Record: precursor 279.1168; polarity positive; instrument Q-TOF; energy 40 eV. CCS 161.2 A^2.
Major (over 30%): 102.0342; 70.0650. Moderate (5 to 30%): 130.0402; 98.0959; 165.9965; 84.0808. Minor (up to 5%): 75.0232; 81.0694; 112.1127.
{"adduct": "[M+H]+", "neutral_mass": "278.1089", "precursor_ion": "C14H19N2O2S+", "fragments": "165.9965 C7H4NO2S+; 112.1127 C7H14N+; 102.0342 C7H4N+; 98.0959 C6H12N+; 84.0808 C5H10N+; 81.0694 C6H9+; 75.0232 C6H3+; 70.0650 C4H8N+", "formula": "C14H18N2O2S", "rdbe": "7", "groups": "nitrile, sulfonamide, benzene ring, long alkyl chain", "smiles": "N#Cc1cccc(S(=O)(=O)N2CCCCCCC2)c1"}
